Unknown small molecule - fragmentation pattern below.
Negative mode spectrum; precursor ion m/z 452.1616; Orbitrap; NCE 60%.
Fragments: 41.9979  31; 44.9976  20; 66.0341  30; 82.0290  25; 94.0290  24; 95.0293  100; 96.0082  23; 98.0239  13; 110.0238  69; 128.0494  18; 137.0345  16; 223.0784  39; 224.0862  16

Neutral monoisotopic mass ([M+HCOO]-): 452.1616 - 44.9982 = 407.1634 Da
Formula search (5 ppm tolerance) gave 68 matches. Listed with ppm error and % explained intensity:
C16H19F2N9O2 +1.0 ppm, 100%
C13H20F3N9O3 -1.8 ppm, 100%
C23H22FN3O3 -2.8 ppm, 100%
Product-ion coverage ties C23H22FN3O3 with C16H19F2N9O2; formula assigned as C23H22FN3O3 (-2.8 ppm, RDBE 14).
Explaining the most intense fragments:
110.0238 C5H4NO2-, loss of C19H19FN2O3
95.0293 C6H4F-, loss of C18H19N3O5
82.0290 C4H4NO-, loss of C20H19FN2O4
66.0341 C4H4N-, loss of C20H19FN2O5
41.9979 CNO-, loss of C23H23FN2O4; cyanate
Fragment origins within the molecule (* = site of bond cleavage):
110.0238 *Cc1cc(OC)no1
95.0293 *c1ccc(F)cc1
82.0290 *Cc1cc(*)no1
Everything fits COc1cc(CCC(=O)NCC(c2ccc(F)cc2)c2c[nH]c3ccccc23)on1, a C23H22FN3O3 molecule.
Any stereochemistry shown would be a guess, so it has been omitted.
